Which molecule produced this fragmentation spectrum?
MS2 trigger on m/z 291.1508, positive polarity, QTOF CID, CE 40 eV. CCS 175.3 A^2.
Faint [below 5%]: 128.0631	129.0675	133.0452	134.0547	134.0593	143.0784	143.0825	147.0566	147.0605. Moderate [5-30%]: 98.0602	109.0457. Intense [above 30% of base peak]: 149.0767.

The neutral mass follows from [M+H]+ as 291.1508 - 1.0073 = 290.1435 Da.
Accurate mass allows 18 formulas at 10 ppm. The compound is C16H19FN2O2 (+1.6 ppm, 8 rings plus double bonds).
Fragment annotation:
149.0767 C10H10F+, loss of C6H10N2O2
134.0547 C9H7F+, loss of C7H13N2O2
109.0457 C7H6F+, loss of C9H14N2O2; fluorobenzyl
98.0602 C5H8NO+, loss of C11H12FNO
The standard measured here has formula C16H19FN2O2 and structure O=C1CCCC(C(=O)NC2CCCc3cc(F)ccc32)N1.
